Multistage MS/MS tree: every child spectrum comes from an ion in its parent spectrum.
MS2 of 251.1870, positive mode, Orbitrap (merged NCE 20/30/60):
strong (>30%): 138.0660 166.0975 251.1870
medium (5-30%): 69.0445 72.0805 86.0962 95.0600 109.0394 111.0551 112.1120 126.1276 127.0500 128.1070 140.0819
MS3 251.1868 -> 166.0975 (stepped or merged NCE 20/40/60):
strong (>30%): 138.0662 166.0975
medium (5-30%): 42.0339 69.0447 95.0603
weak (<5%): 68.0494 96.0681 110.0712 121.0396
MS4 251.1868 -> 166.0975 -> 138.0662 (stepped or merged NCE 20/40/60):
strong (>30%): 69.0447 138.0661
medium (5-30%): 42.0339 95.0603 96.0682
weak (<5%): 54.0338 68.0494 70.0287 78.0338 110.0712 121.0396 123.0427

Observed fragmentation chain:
C13H23N4O+ -(C5H11N)-> C8H12N3O+ -(C2H4)-> C6H8N3O+
{"adduct": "[M+H]+", "formula": "C13H22N4O", "smiles": "CCN(C(=O)Nc1c(C)nn(CC)c1C)C1CC1", "name": "3-cyclopropyl-3-ethyl-1-(1-ethyl-3,5-dimethyl-1H-pyrazol-4-yl)urea"}
